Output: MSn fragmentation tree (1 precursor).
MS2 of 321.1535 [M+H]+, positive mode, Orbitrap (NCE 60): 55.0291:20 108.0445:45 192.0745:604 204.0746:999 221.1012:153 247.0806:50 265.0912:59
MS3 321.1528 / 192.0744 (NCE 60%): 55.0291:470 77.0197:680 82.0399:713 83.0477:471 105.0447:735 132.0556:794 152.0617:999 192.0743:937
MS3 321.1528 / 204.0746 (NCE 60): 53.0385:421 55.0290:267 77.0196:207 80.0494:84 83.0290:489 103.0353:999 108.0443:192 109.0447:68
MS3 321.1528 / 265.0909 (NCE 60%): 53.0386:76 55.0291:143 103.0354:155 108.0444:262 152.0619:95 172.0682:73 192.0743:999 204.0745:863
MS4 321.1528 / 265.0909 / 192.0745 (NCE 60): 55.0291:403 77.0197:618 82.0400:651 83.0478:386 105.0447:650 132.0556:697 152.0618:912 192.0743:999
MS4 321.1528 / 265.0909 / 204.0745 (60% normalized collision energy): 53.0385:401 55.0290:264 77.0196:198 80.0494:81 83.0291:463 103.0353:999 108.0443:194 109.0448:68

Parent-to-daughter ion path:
C13H20F3N4O2+, minus C6H11NO2 gives C7H9F3N3+
C13H20F3N4O2+, minus C5H11NO2 gives C8H9F3N3+
C13H20F3N4O2+, minus C4H8 gives C9H12F3N4O2+, minus C2H3NO2 gives C7H9F3N3+
C13H20F3N4O2+, minus C4H8 gives C9H12F3N4O2+, minus CH3NO2 gives C8H9F3N3+
Which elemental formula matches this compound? C13H19F3N4O2
Give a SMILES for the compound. CC(C)(C)OC(=O)NCc1nnc2n1CC(C(F)(F)F)CC2
